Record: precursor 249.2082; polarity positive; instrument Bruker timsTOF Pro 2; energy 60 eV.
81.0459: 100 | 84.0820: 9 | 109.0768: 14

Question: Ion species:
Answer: [M+H]+
Question: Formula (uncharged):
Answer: C14H24N4
Question: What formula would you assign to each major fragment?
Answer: 109.0768 C6H9N2+; 84.0820 C5H10N+; 81.0459 C4H5N2+
Question: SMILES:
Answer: CCn1nccc1CN(CC1CCCN1)C1CC1
